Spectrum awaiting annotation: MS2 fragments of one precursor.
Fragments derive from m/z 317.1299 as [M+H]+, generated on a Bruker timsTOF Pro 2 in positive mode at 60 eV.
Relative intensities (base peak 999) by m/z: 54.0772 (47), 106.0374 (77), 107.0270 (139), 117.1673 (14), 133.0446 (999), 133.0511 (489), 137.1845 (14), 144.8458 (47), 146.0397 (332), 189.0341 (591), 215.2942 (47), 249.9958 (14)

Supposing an [M+H]+ ion, M works out to 317.1299 - 1.0073 = 316.1226 Da.
A 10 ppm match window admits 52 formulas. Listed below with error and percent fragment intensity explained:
C17H17FN2O3 +1.0 ppm, 93%
C10H14F2N8O2 +5.8 ppm, 93%
C12H20N4O4S +6.6 ppm, 93%
The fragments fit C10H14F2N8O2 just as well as C17H17FN2O3, but the true formula is C17H17FN2O3 (+1.0 ppm, RDBE 10).
Working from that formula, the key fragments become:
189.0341 C11H6FO2+, loss of C6H12N2O
133.0511 C8H7NO+, loss of C9H11FNO2
133.0446 C9H6F+, loss of C8H12N2O3
Top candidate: (3S)-4-[5-(4-fluorophenyl)furan-2-carbonyl]-3-methyl-1,4-diazepan-2-one, C17H17FN2O3, SMILES CC1C(=O)NCCCN1C(=O)c1ccc(-c2ccc(F)cc2)o1
